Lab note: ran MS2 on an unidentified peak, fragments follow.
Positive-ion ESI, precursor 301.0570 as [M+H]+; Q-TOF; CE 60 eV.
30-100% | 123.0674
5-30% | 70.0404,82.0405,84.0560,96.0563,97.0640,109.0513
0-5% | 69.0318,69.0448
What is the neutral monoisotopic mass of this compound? 300.0493
Assigned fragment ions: 109.0513 C4H5N4+, 84.0560 C3H6N3+, 82.0405 C3H4N3+, 70.0404 C2H4N3+
Peak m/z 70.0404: C2H4N3+
Elemental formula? C11H10F2N4O2S
Key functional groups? aniline nitrogen; sulfonamide; benzene ring; aryl fluoride
Write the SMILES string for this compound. O=S(=O)(c1cccc(F)c1F)N1CCCn2ncnc21
Name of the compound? 4-(2,3-difluorobenzenesulfonyl)-4H,5H,6H,7H-[1,2,4]triazolo[1,5-a]pyrimidine
